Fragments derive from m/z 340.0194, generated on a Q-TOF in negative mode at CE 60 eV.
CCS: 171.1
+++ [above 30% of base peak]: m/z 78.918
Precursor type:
[M-H]-
Which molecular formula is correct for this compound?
C14H16BrNO4
Are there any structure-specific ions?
78.918 = bromide
What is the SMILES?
COc1ccc(Br)c(C(=O)NC(C)(C(=O)O)C2CC2)c1
